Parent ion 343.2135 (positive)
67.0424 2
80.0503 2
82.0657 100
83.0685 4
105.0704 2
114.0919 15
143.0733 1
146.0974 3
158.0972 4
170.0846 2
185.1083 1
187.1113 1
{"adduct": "[M+H]+", "formula": "C19H26N4O2", "groups": "amide, methoxy, tertiary amine, benzene ring, pyrrolidine, pyrazole", "smiles": "C1C(OC)CN(C)C1C(=O)Nc1cnn(-c2cc(C)ccc2C)c1C", "instrument": "Bruker timsTOF Pro 2", "collision_energy": "60 eV", "ccs": "187.6"}
